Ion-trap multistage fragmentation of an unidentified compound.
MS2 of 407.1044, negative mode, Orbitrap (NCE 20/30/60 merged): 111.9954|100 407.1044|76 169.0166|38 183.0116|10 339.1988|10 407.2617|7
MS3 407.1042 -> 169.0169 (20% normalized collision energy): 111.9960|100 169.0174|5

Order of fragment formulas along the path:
C19H21Cl2N4O2- -(C12H15ClN2O)-> C7H6ClN2O-
Ion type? [M-H]-. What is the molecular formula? C19H22Cl2N4O2. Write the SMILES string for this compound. CC(C)CC(CN(C)C(=O)c1ccncc1Cl)NC(=O)c1ccncc1Cl.
